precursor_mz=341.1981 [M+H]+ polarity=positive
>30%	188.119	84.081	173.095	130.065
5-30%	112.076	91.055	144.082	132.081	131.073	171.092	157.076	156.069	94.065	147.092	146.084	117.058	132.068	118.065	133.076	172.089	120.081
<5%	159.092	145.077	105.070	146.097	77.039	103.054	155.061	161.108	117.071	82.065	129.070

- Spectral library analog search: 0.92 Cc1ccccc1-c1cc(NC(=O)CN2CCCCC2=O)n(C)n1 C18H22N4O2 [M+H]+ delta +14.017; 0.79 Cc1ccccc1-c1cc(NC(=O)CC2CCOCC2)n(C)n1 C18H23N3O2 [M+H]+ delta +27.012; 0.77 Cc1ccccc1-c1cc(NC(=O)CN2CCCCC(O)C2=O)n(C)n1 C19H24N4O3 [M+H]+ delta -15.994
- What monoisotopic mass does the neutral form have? 340.1899
- Elemental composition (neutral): C19H24N4O2
- Annotated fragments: 188.119 C11H14N3+, 112.076 C6H10NO+, 84.081 C5H10N+
- What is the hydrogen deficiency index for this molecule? 10
- What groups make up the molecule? amide; benzene ring; piperidine; pyrazole
- Write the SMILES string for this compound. C1CC(C(=O)Nc2cc(-c3ccccc3C)nn2C)CCN1C(C)=O
- Instrument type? Bruker timsTOF Pro 2
- CE: 60 eV
- CCS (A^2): 182.8
